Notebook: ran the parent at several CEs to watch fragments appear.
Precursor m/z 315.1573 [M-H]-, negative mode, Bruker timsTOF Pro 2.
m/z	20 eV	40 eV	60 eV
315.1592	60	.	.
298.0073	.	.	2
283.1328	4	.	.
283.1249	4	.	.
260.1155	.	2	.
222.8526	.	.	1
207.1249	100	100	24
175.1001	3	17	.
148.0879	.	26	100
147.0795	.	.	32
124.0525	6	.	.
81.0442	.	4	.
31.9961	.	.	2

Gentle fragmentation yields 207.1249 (C10H15N4O-) as the main ion, while stronger fragmentation makes 148.0879 (C8H10N3-) the main ion.
fragments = 207.1249 C10H15N4O-, 175.1001 C9H11N4-, 148.0879 C8H10N3-
formula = C15H20N6O2
smiles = COC1CC(c2nc(C3CC3)n[nH]2)N(C(=O)c2cn[nH]c2C)C1
